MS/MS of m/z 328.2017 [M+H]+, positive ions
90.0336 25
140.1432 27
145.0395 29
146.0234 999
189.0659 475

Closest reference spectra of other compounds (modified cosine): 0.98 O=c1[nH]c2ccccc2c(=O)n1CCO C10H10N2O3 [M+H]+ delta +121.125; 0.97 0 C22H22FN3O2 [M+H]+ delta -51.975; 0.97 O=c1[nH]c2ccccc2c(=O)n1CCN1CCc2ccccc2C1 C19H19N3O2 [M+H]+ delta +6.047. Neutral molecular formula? C19H25N3O2. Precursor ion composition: C19H26N3O2+. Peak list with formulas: 189.0659 C10H9N2O2+. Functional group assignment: alcohol, benzene ring, piperidine, pyrimidine. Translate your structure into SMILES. O=c1c2ccccc2nc(N2CCC3CCCCC3C2)n1CCO. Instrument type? Orbitrap ID-X. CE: 60% (normalized).
